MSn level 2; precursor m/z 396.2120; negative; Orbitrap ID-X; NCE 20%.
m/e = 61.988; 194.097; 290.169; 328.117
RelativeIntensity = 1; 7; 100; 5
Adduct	[M-H]-
Candidate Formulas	C18H34F2NO4P (-0.2 ppm), C12H28FN9O5 (-1.2 ppm), C23H31N3OS (+1.2 ppm); 25 CHNOPSFCl formulas within 5 ppm
Formula	C23H31N3OS
Smiles	CN(C)C1CCCCC1NC(=S)NC(c1ccccc1)C(O)c1ccccc1
